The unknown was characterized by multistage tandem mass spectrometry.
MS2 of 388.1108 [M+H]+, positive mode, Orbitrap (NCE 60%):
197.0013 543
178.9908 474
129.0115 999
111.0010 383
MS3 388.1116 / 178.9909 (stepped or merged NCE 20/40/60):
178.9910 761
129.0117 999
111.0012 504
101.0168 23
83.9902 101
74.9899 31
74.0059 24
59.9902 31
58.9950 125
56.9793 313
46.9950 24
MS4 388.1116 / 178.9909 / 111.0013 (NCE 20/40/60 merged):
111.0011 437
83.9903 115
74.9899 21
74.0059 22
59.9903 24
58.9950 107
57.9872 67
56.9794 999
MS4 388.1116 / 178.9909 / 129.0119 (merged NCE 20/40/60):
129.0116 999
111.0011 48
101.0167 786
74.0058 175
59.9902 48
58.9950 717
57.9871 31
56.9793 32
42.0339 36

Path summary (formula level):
C22H18N3O2S+, minus C15H15N gives C7H3N2O2S+
{"formula": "C22H17N3O2S", "smiles": "O=C(c1cnc2sccn2c1=O)N1Cc2ccccc2C(c2ccccc2)C1"}
